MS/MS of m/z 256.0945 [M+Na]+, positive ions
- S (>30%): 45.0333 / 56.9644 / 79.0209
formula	C13H15NO3
fragments	45.0333 C2H5O+
smiles	Cc1ccccc1N1CC(C(=O)O)CCC1=O
instrument	Orbitrap ID-X
collision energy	NCE 60
